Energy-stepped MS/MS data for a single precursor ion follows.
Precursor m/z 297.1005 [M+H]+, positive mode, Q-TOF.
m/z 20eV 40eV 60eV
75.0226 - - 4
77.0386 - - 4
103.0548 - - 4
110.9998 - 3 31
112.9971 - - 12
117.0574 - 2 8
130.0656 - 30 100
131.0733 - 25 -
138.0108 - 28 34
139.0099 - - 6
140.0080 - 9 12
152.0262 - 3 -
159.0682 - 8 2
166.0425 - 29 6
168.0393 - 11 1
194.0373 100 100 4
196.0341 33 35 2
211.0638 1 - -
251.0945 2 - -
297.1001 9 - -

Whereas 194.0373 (C10H9ClNO+) is the most intense fragment under gentle conditions, 130.0656 (C9H8N+) prevails under harsh ones.
- What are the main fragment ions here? 194.0373 C10H9ClNO+; 166.0425 C9H9ClN+; 138.0108 C7H5ClN+; 131.0733 C9H9N+; 130.0656 C9H8N+; 110.9998 C6H4Cl+
- Empirical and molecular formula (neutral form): C14H17ClN2O3
- Structural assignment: CC(C)(O)C(=O)NC1CC(=O)N(c2ccccc2Cl)C1
